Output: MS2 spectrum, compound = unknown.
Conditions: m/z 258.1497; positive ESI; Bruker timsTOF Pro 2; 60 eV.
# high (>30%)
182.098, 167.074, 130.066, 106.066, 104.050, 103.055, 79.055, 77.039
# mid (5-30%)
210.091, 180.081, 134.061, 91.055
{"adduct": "[M+H-NH3]+", "formula": "C16H22N2O2", "smiles": "Cc1cccc(NC(=O)CC(C)(C)C2CC2)c1C(N)=O"}
